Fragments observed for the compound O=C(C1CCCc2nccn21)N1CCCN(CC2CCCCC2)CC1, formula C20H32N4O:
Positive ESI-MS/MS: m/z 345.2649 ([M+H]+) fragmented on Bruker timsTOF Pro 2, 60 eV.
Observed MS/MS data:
+++ (>30%): 121.077 [C7H9N2+]	149.071 [C8H9N2O+] | ++ (5-30%): 81.046 [C4H5N2+]	106.053 [C6H6N2+]	119.061 [C7H7N2+] | + (<5%): 81.034 [C5H5O+]	95.061 [C5H7N2+]	107.061 [C6H7N2+]	123.092 [C7H11N2+]	151.087 [C8H11N2O+]	197.200 [C12H25N2+]
CCS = 187.0
